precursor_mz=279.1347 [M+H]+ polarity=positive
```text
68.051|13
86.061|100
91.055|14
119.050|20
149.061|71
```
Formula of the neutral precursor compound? C14H18N2O4. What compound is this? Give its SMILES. O=C(NCCc1ccc2c(c1)OCO2)C1CC(O)CN1. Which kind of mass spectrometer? Bruker timsTOF Pro 2. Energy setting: 40 eV. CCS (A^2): 162.4.
